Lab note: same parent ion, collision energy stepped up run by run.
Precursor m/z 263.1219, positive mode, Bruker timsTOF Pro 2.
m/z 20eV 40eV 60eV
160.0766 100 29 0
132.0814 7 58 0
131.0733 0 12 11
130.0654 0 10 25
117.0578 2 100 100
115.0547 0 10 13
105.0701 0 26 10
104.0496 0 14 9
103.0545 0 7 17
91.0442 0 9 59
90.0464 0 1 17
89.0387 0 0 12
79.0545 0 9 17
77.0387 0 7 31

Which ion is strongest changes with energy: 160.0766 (C10H10NO+) at the low end, 117.0578 (C8H7N+) at the high end.
What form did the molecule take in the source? [M+H]+. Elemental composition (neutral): C14H18N2OS. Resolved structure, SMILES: c1(NCC=C)cccc(C(=O)N2CCSCC2)c1.
